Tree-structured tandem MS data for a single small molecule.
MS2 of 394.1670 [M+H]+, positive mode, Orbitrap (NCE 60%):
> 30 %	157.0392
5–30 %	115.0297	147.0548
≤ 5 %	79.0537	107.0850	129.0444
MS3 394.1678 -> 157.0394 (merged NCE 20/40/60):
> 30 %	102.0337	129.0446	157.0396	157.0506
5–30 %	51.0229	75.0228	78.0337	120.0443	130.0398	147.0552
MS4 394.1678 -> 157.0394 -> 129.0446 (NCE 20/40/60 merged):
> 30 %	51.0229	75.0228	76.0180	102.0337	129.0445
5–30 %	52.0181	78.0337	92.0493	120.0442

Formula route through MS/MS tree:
C21H21FN5O2+ -(C12H16FN3O)-> C9H5N2O+ -(CO)-> C8H5N2+
FORMULA	C21H20FN5O2
SMILES	O=C(c1ccc2nccnc2c1)N1CC2CCCC2(COc2ncc(F)cn2)C1
